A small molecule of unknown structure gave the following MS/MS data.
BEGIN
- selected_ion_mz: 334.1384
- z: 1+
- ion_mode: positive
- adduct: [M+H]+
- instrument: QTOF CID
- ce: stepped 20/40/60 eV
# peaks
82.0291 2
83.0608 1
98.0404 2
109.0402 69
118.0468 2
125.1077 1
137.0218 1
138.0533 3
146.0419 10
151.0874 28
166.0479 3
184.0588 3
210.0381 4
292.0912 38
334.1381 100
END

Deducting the [M+H]+ adduct from the precursor gives 334.1384 - 1.0073 = 333.1311 Da.
Mass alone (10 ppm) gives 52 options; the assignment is C14H18F3N3O3, error +3.3 ppm, RDBE 6.
Annotated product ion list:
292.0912 C11H13F3N3O3+, loss of propene (C3H6)
210.0381 C7H7F3NO3+, loss of C7H12N2
184.0588 C6H9F3NO2+, loss of C8H10N2O
In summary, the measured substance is Cc1c(C(=O)N2CCC(C(=O)O)(C(F)(F)F)C2)cnn1C(C)C, of composition C14H18F3N3O3.
